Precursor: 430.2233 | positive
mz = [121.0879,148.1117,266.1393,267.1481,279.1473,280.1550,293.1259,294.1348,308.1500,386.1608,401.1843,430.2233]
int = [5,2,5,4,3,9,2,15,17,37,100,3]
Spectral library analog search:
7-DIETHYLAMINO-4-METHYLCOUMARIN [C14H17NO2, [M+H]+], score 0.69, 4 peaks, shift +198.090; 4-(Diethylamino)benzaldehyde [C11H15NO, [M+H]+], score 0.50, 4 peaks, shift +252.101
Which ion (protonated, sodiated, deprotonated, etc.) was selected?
[M+H]+
Formula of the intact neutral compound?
C25H27N5O2
Major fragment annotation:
401.1843 C23H23N5O2+; 386.1608 C22H20N5O2+; 308.1500 C17H18N5O+; 294.1348 C16H16N5O+; 280.1550 C16H18N5+
rdbe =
15
Best-matching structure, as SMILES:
CCN(CC)c1ccc(-n2nc3cc(C)c(NC(=O)COc4ccccc4)cc3n2)cc1
MS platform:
Orbitrap ID-X
Which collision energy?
45% (normalized)
